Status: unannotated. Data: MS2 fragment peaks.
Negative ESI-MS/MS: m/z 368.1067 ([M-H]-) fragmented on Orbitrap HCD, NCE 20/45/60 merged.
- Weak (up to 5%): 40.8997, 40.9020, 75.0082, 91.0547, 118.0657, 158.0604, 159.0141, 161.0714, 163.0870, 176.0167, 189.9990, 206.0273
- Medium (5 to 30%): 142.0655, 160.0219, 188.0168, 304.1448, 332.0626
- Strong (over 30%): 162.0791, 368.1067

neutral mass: 369.1147
precursor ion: C19H18N3O3S-
formula: C19H19N3O3S
rdbe: 12
smiles: O=S(=O)(Nc1ccc(CC(=O)NC)cc1)c1c(C)ccc2cccnc12
